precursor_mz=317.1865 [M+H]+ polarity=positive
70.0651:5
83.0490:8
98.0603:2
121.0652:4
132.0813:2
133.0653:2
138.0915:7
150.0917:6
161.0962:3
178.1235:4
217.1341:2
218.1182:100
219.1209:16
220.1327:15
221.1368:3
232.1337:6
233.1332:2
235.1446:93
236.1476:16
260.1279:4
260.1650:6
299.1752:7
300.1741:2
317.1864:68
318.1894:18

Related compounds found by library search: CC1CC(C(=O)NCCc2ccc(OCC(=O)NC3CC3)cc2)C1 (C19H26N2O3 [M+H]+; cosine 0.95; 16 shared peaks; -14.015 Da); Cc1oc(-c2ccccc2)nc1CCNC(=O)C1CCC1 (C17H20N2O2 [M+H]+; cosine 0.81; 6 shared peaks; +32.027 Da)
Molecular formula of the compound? C18H24N2O3
Structure, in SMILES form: C(Cc1ccc(OCC(=O)NC2CC2)cc1)NC(=O)C1CCC1
Instrument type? Bruker timsTOF Pro 2
Collision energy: 20 eV
Collision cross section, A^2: 172.3
